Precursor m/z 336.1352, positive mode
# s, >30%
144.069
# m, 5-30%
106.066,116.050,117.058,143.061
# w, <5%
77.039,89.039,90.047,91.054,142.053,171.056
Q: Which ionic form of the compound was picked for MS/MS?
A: [M+H]+
Q: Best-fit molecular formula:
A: C19H17N3O3
Q: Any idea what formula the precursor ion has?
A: C19H18N3O3+
Q: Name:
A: 3-{4-[4-(1H-imidazol-1-yl)benzamido]phenyl}propanoic acid
Q: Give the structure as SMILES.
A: O=C(O)CCc1ccc(NC(=O)c2ccc(-n3ccnc3)cc2)cc1
Q: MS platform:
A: Bruker timsTOF Pro 2
Q: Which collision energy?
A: 60 eV
Q: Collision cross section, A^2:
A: 180.5
